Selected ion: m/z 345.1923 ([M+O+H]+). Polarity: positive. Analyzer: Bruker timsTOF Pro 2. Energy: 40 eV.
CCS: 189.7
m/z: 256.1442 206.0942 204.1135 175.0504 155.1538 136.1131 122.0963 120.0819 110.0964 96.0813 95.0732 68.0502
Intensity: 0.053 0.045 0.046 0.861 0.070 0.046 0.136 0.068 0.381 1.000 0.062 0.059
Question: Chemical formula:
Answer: C18H24N4O2
Question: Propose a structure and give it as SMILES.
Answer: Cc1ccc(-c2cc(C(=O)N3CCCC4(CCN(C)C4)C3)[nH]n2)o1
